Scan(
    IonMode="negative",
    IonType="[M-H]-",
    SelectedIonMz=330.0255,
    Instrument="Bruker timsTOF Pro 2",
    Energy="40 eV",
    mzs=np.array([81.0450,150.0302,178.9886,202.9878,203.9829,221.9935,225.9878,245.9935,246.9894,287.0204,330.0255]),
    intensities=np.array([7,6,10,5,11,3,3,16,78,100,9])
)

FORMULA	C13H9ClF3N3O2
SMILES	Cc1cc(NC(=O)c2cc(Cl)cc(C(F)(F)F)c2)nc(=O)[nH]1
NAME	3-chloro-N-(6-methyl-2-oxo-1,2-dihydropyrimidin-4-yl)-5-(trifluoromethyl)benzamide
